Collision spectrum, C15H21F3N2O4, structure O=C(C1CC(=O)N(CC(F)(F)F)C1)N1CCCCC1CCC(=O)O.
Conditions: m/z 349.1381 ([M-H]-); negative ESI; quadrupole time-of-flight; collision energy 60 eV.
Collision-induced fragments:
* 98.0235:30
* 103.9958:82
* 105.0190:48
* 133.0459:5
* 148.0515:60
* 156.1049:72
* 194.1204:100
Collision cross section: 185.2
